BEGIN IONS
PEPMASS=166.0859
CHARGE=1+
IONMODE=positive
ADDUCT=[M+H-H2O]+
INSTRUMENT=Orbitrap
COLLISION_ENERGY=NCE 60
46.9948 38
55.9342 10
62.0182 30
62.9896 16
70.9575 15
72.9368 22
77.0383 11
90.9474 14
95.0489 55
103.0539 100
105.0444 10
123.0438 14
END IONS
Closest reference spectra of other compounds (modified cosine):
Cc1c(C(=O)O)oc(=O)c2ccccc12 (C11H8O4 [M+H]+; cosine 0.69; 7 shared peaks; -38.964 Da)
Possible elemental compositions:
C7H15F2NS (-0.8 ppm), C9H13NO3 (-1.9 ppm), C4H14ClN5O (+2.7 ppm)
What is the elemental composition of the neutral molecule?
C9H13NO3
What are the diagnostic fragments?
77.0383 = phenyl
In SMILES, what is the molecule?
CC(N)C(O)c1ccc(O)c(O)c1
Record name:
levonordefrin
